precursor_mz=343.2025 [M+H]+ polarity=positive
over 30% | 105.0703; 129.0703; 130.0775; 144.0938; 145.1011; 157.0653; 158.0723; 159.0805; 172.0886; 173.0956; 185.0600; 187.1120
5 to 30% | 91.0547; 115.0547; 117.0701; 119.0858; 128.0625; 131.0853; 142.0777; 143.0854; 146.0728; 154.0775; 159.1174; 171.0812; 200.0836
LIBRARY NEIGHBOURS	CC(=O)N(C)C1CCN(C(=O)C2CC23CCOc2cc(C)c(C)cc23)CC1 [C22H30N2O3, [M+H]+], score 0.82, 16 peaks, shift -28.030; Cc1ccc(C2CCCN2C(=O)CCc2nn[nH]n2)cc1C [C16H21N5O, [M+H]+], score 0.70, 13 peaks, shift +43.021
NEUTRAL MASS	342.1943
FORMULA	C20H26N2O3
SMILES	Cc1cc2c(cc1C)C1(CCO2)CC1C(=O)N1CCCN(C)C(=O)C1
INSTRUMENT	Bruker timsTOF Pro 2
COLLISION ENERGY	60 eV
CCS	182.4
